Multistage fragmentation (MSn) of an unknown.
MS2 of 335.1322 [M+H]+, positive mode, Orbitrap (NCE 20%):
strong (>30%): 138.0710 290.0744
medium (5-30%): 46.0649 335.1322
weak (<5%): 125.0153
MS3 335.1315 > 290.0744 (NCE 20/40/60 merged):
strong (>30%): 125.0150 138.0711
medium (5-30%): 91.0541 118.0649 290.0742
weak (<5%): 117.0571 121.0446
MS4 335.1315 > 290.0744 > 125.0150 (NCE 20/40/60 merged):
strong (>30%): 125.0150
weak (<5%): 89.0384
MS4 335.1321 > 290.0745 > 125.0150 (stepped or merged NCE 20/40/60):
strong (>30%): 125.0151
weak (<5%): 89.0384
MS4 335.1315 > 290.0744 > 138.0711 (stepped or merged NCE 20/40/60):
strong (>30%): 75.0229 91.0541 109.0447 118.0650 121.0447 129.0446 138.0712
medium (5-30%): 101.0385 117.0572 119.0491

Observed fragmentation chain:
C18H21ClFN2O+ -(C2H7N)-> C16H14ClFNO+ -(C9H8FNO)-> C7H6Cl+
C18H21ClFN2O+ -(C2H7N)-> C16H14ClFNO+ -(C9H8FNO)-> C7H6Cl+
C18H21ClFN2O+ -(C2H7N)-> C16H14ClFNO+ -(C8H5ClO)-> C8H9FN+
Question: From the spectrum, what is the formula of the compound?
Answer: C18H20ClFN2O
Question: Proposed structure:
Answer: c1(F)ccc(C(CNC(=O)Cc2ccc(Cl)cc2)N(C)C)cc1
